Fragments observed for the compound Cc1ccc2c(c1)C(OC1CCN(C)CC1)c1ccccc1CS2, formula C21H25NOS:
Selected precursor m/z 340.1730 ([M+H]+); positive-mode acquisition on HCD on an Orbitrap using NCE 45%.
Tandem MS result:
116.107,100 "C6H14NO+"
225.073,64 "C15H13S+"
192.093,51 "C15H12+"
114.091,21 "C6H12NO+"
95.049,9 "C6H7O+"
340.173,9 "C21H26NOS+"
143.086,8 "C11H11+"
193.101,7 "C15H13+"
44.050,5 "C2H6N+"
81.033,3 "C5H5O+"
210.051,2 "C14H10S+"
59.073,2 "C3H9N+"
